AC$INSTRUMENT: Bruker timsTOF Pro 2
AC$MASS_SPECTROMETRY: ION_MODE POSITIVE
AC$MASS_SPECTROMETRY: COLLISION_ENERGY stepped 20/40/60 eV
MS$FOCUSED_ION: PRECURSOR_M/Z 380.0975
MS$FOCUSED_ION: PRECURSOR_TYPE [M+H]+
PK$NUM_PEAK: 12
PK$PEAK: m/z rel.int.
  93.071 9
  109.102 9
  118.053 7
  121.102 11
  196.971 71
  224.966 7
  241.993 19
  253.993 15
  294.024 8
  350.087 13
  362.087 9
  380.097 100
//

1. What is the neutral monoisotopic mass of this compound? 379.0895
2. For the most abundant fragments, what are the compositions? 253.993 C9H9BrN3O+; 241.993 C8H9BrN3O+; 196.971 C7H6BrN2+
3. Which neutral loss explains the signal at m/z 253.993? C8H14O
4. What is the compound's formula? C17H22BrN3O2
5. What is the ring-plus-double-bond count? 8
6. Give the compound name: 5-bromo-2-cyclopropyl-4-[2-(oxan-4-yl)pyrrolidine-1-carbonyl]pyrimidine
7. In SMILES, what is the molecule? O=C(c1nc(C2CC2)ncc1Br)N1CCCC1C1CCOCC1
